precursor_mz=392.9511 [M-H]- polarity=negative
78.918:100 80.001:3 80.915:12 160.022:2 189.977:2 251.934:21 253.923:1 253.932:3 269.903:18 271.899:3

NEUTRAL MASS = 393.9587
FORMULA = C16H9BrF2N2OS
PRECURSOR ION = C16H8BrF2N2OS-
SMILES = c1c(Br)cc(F)c(NC(=O)c2cnc(-c3ccccc3)s2)c1F
INSTRUMENT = Bruker timsTOF Pro 2
COLLISION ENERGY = 60 eV
CCS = 192.4
